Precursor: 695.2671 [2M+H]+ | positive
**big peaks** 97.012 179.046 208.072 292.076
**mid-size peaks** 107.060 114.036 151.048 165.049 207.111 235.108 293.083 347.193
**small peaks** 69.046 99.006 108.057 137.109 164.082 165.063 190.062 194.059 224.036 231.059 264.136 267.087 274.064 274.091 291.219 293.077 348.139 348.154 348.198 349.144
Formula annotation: C17H21N3O3S. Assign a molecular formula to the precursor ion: C34H43N6O6S2+. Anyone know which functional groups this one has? carboxylic acid; lactam; thiophene; pyrazole. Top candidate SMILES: C(C)(C)(C)n1cc(C2C(C(=O)O)CC(=O)N2Cc2ccsc2)cn1. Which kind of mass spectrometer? Bruker timsTOF Pro 2. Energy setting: 60 eV. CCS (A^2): 265.1.
